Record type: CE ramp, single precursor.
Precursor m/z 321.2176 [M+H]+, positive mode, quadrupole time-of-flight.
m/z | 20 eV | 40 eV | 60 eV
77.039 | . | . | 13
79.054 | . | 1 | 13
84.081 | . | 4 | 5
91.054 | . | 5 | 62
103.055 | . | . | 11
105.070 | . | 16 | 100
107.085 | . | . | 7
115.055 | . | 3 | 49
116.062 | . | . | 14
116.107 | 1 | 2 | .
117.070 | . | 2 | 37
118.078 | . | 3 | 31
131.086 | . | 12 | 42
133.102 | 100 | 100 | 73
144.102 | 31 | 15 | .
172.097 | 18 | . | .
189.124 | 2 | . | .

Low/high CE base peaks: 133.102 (C10H13+) / 105.070 (C8H9+).
Fragments: 172.097 C8H14NO3+; 144.102 C7H14NO2+; 133.102 C10H13+; 131.086 C10H11+; 118.078 C9H10+; 117.070 C9H9+; 116.062 C9H8+; 115.055 C9H7+
Formula: C18H28N2O3
Smiles: COCC(=O)NC(C(=O)NC(C)c1cc(C)ccc1C)C(C)C
